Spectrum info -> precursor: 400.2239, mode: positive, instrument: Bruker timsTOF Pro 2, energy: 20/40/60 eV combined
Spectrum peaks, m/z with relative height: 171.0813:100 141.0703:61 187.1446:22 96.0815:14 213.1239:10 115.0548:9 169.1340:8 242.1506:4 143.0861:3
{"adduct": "[M+H]+", "formula": "C22H29N3O4", "smiles": "c1ccc2c(CNC(=O)N3CCCC(O)(CC(=O)N(C)C)C3)c(OC)ccc2c1"}
